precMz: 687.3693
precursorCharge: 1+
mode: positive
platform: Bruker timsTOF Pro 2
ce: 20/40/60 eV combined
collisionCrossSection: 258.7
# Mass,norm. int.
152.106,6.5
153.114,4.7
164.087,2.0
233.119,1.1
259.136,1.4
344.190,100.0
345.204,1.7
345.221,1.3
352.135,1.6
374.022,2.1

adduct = [2M+H]+
formula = C18H22FN5O
fragments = 153.114 C7H13N4+
groups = amide, tertiary amine, benzene ring, aryl fluoride
smiles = c1(CC)nnc2n1CCN(C(C(=O)NC1CC1)c1ccc(F)cc1)C2
